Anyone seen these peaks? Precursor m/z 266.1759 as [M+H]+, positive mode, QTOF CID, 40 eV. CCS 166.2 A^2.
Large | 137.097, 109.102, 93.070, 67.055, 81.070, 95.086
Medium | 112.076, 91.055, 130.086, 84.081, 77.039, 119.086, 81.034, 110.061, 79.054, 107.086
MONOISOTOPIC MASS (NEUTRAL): 265.1678
Main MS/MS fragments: 137.097 C9H13O+; 109.102 C8H13+; 93.070 C7H9+; 81.070 C6H9+; 67.055 C5H7+
Give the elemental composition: C15H23NO3
How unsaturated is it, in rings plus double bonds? 5
Substructures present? carboxylic acid, amide, piperidine
Structure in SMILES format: CC1CCC(=CC(=O)N2CCC(C(=O)O)CC2)CC1
Identify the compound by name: 1-[2-(4-methylcyclohexylidene)acetyl]piperidine-4-carboxylic acid
